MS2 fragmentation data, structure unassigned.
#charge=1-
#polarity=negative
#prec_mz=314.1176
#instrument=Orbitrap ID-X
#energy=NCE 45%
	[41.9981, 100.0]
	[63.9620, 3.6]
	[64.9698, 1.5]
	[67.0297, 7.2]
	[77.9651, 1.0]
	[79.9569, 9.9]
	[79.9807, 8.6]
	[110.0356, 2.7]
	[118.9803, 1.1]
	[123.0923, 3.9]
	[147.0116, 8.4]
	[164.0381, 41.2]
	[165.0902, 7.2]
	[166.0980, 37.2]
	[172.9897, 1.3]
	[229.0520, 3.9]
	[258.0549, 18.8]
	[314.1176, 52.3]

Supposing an [M-H]- ion, M works out to 314.1176 + 1.0073 = 315.1249 Da.
22 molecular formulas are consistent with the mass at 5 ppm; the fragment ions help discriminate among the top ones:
C13H21N3O4S -1.3 ppm, 100%
C14H14FN7O +1.6 ppm, 82%
C11H15F2N7O2 -2.1 ppm, 88%
C12H19FN5O2P -3.7 ppm, 89%
Under C13H21N3O4S, m/z 79.9569 reads as O3S-; under C12H19FN5O2P it has no valid formula.
With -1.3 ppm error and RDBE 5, C13H21N3O4S fits the fragments better than the alternatives.
Fragment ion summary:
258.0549 C9H12N3O4S-, loss of butene (C4H8)
166.0980 C8H12N3O-, loss of C5H8O3S
165.0902 C8H11N3O-, loss of C5H9O3S
164.0381 C5H10NO3S-, loss of C8H10N2O
147.0116 C5H7O3S-, loss of C8H13N3O
79.9807 H2NO2S-, loss of C13H18N2O2
79.9569 O3S-, loss of C13H20N3O
67.0297 C3H3N2-, loss of C10H17NO4S
41.9981 CNO-, loss of C12H20N2O3S; cyanate
Rough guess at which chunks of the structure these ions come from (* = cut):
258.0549 *n1cc(C(=O)NS(=O)(=O)C2CCCOC2)cn1
166.0980 *NC(=O)c1cnn(C(C)(C)C)c1
165.0902 *NC(=O)c1cnn(C(C)(C)C)c1
164.0381 *NS(=O)(=O)C1CCCOC1
The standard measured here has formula C13H21N3O4S and structure CC(C)(C)n1cc(C(=O)NS(=O)(=O)C2CCCOC2)cn1.
